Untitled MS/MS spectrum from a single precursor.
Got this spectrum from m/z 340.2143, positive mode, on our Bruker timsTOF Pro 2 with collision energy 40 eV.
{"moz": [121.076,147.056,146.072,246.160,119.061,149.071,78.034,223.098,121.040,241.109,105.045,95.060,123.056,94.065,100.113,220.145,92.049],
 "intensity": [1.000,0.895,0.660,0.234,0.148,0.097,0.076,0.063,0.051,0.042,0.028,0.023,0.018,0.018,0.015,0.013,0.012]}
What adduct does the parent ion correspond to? [M+H]+
Write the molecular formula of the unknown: C19H25N5O
Give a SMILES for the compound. CC1CCN(C(=O)c2cccnc2NCCNc2ccccn2)CC1
